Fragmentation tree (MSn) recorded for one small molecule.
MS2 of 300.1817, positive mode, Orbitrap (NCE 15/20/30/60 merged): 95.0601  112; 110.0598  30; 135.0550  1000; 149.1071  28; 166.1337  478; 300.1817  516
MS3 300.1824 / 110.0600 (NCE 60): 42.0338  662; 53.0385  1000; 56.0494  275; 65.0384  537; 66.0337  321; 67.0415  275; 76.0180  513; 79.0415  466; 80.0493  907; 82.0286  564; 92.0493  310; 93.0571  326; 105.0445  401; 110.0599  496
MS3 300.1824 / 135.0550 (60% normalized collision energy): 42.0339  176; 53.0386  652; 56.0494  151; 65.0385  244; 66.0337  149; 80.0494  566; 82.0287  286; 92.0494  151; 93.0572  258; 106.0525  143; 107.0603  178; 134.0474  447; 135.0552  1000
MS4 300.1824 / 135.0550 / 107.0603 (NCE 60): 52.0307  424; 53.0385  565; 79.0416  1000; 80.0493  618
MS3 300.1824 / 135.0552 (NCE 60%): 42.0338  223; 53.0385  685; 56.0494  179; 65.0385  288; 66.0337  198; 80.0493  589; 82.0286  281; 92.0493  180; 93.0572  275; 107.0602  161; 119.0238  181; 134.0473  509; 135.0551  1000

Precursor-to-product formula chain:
C16H22N5O+, minus C10H14N4 gives C6H8NO+
C16H22N5O+, minus C9H15N3 gives C7H7N2O+, minus CO gives C6H7N2+
Q: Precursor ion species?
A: [M+H]+
Q: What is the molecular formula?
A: C16H21N5O
Q: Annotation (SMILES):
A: Cc1cc(NC(=O)N2CCC(Cc3cnn(C)c3)C2)ccn1
